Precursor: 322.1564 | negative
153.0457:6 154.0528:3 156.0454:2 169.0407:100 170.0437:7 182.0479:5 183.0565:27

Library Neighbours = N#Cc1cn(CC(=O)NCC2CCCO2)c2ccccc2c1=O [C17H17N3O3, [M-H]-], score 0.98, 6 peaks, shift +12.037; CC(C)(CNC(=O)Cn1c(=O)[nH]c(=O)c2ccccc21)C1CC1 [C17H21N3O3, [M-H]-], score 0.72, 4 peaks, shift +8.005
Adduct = [M-H]-
Formula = C19H21N3O2
Fragments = 183.0565 C11H7N2O-; 182.0479 C11H6N2O-; 169.0407 C10H5N2O-; 154.0528 C10H6N2-; 153.0457 C10H5N2-
Rdbe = 11
Groups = amide; nitrile; benzene ring; pyridine
Smiles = CC1CCC(NC(=O)Cn2cc(C#N)c(=O)c3ccccc32)CC1
Instrument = Bruker timsTOF Pro 2
Collision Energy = 40 eV
Ccs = 194.1
